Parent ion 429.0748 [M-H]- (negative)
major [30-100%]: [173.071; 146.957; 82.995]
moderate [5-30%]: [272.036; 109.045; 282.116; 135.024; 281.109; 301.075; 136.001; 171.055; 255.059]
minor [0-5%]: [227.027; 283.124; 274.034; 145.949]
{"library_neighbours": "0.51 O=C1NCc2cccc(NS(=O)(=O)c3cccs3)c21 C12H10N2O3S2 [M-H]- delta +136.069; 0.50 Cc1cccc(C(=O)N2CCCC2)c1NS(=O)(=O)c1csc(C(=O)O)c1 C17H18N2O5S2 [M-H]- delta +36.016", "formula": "C21H19FN2O3S2", "fragments": "82.995 C4H3S-", "smiles": "O=C(Cc1ccc(F)cc1)Nc1ccc2c(c1)N(S(=O)(=O)c1cccs1)CCC2", "instrument": "Orbitrap ID-X", "collision_energy": "NCE 45"}
